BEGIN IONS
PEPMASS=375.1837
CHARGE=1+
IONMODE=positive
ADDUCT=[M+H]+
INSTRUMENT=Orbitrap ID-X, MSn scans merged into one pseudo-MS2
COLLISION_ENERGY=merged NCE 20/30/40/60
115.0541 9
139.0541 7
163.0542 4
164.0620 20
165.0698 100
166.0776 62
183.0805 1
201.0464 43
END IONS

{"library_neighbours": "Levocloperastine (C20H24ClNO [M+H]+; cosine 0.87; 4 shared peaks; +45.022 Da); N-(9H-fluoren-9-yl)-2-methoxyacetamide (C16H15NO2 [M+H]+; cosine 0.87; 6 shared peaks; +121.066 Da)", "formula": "C21H27ClN2O2", "class": "Diphenylmethanes", "groups": "alcohol, tertiary amine, benzene ring, piperazine, aryl chloride", "smiles": "OCCOCCN1CCN(C(c2ccccc2)c2ccc(Cl)cc2)CC1", "name": "hydroxyzine"}
